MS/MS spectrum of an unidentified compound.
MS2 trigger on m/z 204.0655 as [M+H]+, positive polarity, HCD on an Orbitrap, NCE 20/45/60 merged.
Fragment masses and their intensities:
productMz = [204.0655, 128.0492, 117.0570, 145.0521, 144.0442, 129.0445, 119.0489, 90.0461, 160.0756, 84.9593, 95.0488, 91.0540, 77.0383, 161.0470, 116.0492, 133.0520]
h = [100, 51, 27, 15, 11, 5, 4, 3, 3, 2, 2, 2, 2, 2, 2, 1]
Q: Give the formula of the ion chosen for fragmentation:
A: C11H10NO3+
Q: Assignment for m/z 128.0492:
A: C9H6N+
Q: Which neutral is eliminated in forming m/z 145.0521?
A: C2H3O2
Q: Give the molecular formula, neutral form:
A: C11H9NO3
Q: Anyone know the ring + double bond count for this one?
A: 8
Q: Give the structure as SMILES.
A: COc1cnc2ccccc2c1C(=O)O
